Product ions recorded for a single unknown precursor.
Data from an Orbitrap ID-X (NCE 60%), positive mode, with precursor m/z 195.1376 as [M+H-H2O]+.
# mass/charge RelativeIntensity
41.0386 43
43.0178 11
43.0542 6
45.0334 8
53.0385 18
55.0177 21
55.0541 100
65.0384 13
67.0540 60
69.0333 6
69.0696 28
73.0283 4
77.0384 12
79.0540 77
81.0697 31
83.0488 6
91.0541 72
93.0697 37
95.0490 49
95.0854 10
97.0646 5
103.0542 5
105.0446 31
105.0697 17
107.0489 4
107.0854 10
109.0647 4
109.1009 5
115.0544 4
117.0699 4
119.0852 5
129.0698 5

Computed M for [M+H-H2O]+: 195.1376 + 17.0033 = 212.1409
The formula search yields C12H20O3 as the only fit within 5 ppm (error -1.7 ppm; RDBE 3).
Reading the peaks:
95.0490 C6H7O+, loss of C6H12O
93.0697 C7H9+, loss of C5H10O2
91.0541 C7H7+, loss of C5H12O2
79.0540 C6H7+, loss of C6H12O2
67.0540 C5H7+, loss of C7H12O2
55.0541 C4H7+, loss of C8H12O2
41.0386 C3H5+, loss of C9H14O2
Taken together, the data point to 5-(6-Methyl-6-hydroxyheptyl)furan-2(5H)-one (C12H20O3; CC(C)(O)CCCCCC1C=CC(=O)O1).
No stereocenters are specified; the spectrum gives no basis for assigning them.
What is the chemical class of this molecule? Organoheterocyclic compounds > Dihydrofurans > Furanones
